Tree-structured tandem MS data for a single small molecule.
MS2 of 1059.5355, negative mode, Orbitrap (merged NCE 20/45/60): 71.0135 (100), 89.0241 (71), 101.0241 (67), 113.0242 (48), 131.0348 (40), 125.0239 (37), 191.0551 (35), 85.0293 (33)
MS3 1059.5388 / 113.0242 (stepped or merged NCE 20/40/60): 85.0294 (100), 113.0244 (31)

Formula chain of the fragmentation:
C52H83O22-, minus C47H78O19 gives C5H5O3-
Q: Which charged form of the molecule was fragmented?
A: [M-H]-
Q: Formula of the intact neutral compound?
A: C52H84O22
Q: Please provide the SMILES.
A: CC1(C)CCC2(C(=O)O)C(O)CC3(C)C(=CCC4C5(C)CCC(OC6OC(COC7OCC(O)C(O)C7OC7OCC(O)C(O)C7O)C(O)C(O)C6OC6OC(CO)C(O)C(O)C6O)C(C)(C)C5CCC43C)C2C1
